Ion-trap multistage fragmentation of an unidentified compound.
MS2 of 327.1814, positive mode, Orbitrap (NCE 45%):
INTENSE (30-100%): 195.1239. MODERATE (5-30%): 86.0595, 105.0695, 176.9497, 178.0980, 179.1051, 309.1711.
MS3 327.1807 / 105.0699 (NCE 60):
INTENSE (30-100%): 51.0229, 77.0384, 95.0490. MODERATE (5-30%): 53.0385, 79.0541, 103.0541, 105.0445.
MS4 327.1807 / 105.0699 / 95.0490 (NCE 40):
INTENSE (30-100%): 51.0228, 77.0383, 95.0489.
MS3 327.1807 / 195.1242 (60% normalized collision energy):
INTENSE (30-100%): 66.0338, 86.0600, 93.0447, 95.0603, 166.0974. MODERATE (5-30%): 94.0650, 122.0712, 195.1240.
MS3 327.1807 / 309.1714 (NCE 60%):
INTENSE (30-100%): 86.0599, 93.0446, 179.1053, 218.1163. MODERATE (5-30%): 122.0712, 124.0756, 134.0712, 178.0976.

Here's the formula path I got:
C18H23N4O2+, minus C10H14N4O2 gives C8H9+
C18H23N4O2+, minus C9H8O gives C9H15N4O+
C18H23N4O2+, minus H2O gives C18H21N4O+
What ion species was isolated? [M+H]+. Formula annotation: C18H22N4O2. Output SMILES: O=C(CCc1ccccc1)NCc1nccc(N2CCOCC2)n1.
